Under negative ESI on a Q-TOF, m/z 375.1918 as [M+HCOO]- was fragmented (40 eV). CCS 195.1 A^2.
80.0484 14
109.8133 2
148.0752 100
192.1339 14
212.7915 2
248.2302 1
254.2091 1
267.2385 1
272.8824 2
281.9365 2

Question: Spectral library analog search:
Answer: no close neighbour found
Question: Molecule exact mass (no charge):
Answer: 330.1943
Question: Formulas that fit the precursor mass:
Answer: C9H24F2N8O3 (-1.0 ppm), C19H26N2O3 (-2.3 ppm), C17H25F3N2O (+5.1 ppm), C20H24F2N2 (+8.6 ppm); 27 CHNOPSFCl formulas within 10 ppm
Question: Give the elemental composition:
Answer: C19H26N2O3
Question: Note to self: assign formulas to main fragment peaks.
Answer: 148.0752 C9H10NO-
Question: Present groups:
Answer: amide, benzene ring, piperidine
Question: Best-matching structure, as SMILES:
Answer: c1ccc(CC)c(C(=O)N2CCC(C3OCCC3C(N)=O)CC2)c1
